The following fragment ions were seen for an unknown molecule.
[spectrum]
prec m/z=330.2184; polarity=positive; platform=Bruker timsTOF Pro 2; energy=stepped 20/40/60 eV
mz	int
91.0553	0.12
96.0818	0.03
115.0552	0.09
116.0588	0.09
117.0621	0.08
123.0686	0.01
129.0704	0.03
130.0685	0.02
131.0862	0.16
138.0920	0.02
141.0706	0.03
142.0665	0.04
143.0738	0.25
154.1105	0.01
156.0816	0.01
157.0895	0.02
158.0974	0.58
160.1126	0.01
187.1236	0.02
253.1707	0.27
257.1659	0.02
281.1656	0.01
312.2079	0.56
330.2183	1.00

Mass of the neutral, [M+H]+ basis: 330.2184 - 1.0073 = 329.2111 Da
Considering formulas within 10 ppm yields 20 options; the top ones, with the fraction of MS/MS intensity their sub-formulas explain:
C10H29FN7O2P +2.1 ppm, 70%
C19H27N3O2 +2.4 ppm, 96%
C9H25F2N9O2 +3.6 ppm, 72%
C19H27N3O2 explains the most fragment signal, so it is taken as the formula (+2.4 ppm, 8 rings plus double bonds).
Subformula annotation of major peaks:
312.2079 C19H26N3O+, loss of water (H2O)
253.1707 C17H21N2+, loss of C2H7NO2
158.0974 C11H12N+, loss of C8H16N2O2
143.0738 C10H9N+, loss of C9H19N2O2
142.0665 C10H8N+, loss of C9H20N2O2
131.0862 C10H11+, loss of C9H17N3O2
129.0704 C10H9+, loss of C9H19N3O2
115.0552 C9H7+, loss of C10H21N3O2
91.0553 C7H7+, loss of C12H21N3O2; benzyl/tropylium
Substructure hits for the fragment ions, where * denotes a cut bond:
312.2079 *C1(CC(=O)NC)CCCN(Cc2ccccc2C(C)(C)C#N)C1
253.1707 *CC1(*)CCCN(Cc2ccccc2C(C)(C)C#N)C1
158.0974 *Cc1ccccc1C(C)(C)C#N
143.0738 *c1ccccc1C(C)(C)C#N
ID: CNC(=O)CC1(O)CCCN(Cc2ccccc2C(C)(C)C#N)C1  FORMULA: C19H27N3O2
